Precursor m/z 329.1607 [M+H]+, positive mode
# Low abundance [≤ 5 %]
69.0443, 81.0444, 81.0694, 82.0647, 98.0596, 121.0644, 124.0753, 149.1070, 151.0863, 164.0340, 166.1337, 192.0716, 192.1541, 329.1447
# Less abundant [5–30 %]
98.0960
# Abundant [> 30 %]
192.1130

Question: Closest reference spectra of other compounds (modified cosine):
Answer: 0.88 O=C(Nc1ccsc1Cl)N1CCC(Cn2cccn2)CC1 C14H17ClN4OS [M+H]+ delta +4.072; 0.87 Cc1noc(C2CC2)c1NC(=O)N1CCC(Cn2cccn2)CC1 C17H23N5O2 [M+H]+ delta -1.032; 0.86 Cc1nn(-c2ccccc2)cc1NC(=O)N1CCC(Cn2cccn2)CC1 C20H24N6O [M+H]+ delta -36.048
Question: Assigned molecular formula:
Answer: C17H20N4O3
Question: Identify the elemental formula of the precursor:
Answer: C17H21N4O3+
Question: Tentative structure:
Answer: O1COc2ccc(NC(=O)N3CCC(Cn4cccn4)CC3)cc21
Question: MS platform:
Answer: Orbitrap ID-X
Question: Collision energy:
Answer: 30% (normalized)
